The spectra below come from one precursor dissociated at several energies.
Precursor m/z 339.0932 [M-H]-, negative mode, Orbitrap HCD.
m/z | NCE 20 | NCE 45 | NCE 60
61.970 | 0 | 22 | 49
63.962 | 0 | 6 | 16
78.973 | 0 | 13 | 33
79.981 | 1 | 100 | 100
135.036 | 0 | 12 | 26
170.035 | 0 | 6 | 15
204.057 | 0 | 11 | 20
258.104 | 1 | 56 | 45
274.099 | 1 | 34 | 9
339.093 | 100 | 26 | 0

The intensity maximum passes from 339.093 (C14H16FN4O3S-) at low energy to 79.981 (H2NO2S-) at high energy.
fragments	258.104 C14H13FN3O-; 170.035 C9H4N3O-; 135.036 C7H4FN2-; 79.981 H2NO2S-; 78.973 HNO2S-; 63.962 O2S-; 61.970 NOS-
formula	C14H17FN4O3S
smiles	NS(=O)(=O)CC1CCCN(C(=O)c2cc3nc[nH]c3cc2F)C1
